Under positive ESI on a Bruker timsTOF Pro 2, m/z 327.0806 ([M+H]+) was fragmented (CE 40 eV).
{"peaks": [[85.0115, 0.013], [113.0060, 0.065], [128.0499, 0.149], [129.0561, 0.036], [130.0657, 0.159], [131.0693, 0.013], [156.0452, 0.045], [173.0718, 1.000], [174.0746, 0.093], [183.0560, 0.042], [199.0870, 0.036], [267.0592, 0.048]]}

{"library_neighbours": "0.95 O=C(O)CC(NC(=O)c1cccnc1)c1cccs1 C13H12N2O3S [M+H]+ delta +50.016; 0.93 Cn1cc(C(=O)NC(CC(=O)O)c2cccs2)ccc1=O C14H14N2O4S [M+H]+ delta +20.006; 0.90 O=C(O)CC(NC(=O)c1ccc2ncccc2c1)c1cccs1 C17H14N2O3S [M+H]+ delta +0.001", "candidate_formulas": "C17H14N2O3S (+2.5 ppm), C15H19O4PS (-2.6 ppm), C9H10F4N6O3 (-5.3 ppm), C16H17Cl2FN2 (-6.0 ppm), C19H12F2O3 (-6.5 ppm); 87 CHNOPSFCl formulas within 10 ppm", "formula": "C17H14N2O3S", "neutral_losses": "C2H4O2 (acetic acid) to 267.0592", "rdbe": "12", "smiles": "O=C(O)CC(NC(=O)c1cncc2ccccc12)c1cccs1"}
